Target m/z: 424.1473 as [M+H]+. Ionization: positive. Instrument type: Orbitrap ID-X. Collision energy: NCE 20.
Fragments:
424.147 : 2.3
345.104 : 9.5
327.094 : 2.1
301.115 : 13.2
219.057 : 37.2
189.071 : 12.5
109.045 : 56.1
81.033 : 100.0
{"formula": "C23H19F2N3O3", "smiles": "O=C(NCc1ccco1)c1cn(Cc2ccc(F)cc2)nc1OCc1ccc(F)cc1"}
